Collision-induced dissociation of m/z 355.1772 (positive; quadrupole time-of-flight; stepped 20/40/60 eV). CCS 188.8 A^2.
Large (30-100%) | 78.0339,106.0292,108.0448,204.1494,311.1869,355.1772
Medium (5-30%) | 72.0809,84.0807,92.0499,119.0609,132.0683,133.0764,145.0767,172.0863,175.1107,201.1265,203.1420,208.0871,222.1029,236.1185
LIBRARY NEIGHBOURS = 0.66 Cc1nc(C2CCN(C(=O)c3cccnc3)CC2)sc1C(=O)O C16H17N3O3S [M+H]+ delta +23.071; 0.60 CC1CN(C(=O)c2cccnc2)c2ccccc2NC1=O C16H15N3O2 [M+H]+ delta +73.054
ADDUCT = [M+H]+
CANDIDATE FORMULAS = C14H25F3N4OS (-0.5 ppm), C19H22N4O3 (+2.1 ppm), C19H22F4N2 (-5.6 ppm), C17H32Cl2O3 (-8.3 ppm); 51 CHNOPSFCl formulas within 10 ppm
FORMULA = C19H22N4O3
FRAGMENTS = 311.1869 C18H23N4O+, 204.1494 C12H18N3+, 108.0448 C6H6NO+, 106.0292 C6H4NO+, 78.0339 C5H4N+
NEUTRAL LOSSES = CO2 (carbon dioxide) to 311.1869
SMILES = c1cccc(N2CCN(CC)CC2)c1NC(=O)c1ccc(C(=O)O)nc1
